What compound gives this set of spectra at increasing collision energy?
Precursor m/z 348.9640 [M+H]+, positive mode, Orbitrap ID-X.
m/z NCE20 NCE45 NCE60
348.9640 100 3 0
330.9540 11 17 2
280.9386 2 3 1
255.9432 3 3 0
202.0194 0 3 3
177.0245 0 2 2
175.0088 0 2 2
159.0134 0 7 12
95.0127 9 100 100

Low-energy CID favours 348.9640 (C14H10BrN2O2S+), whereas high-energy CID favours 95.0127 (C5H3O2+).
FORMULA	C14H9BrN2O2S
SMILES	O=C(Nc1nc(-c2ccc(Br)cc2)cs1)c1ccco1
